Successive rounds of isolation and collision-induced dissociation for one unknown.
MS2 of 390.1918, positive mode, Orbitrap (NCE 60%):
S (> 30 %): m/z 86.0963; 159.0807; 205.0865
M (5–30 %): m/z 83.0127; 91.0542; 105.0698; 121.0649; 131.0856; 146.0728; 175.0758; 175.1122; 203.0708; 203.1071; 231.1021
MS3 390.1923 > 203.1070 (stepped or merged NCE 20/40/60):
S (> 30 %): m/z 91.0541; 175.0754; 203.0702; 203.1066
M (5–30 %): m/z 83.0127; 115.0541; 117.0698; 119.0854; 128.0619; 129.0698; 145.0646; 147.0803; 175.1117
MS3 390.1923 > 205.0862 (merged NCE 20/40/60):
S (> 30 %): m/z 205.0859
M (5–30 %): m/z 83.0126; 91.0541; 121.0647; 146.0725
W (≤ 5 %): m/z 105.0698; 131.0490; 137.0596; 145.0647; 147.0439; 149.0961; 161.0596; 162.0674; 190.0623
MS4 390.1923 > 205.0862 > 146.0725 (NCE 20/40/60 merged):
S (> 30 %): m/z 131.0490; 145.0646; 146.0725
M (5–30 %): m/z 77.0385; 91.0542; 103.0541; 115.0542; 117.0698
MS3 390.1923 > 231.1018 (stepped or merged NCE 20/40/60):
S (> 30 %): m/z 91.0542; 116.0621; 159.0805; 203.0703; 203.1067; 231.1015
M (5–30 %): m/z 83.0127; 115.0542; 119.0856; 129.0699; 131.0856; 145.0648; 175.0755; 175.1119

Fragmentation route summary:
C21H28NO6+ -(C8H13NO4)-> C13H15O2+
C21H28NO6+ -(C9H15NO3)-> C12H13O3+ -(C2H3O2)-> C10H10O+
C21H28NO6+ -(C7H13NO3)-> C14H15O3+
1. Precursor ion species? [M+H]+
2. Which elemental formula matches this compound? C21H27NO6
3. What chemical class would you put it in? Organic acids and derivatives > Carboxylic acids and derivatives
4. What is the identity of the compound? EiM07-16861
5. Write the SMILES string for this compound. CCc1cc(=O)oc2c(C)c(OC(C)C(=O)NC(CC(C)C)C(=O)O)ccc12
